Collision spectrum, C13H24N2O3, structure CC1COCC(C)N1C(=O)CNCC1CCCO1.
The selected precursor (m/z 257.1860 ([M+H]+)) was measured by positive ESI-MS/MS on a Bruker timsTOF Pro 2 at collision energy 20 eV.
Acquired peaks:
70.0654[0.13] C4H8N+, 114.0916[1.00] C6H12NO+, 116.1072[0.33] C6H14NO+, 257.1863[0.59] C13H25N2O3+
Ion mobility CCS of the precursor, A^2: 165.5
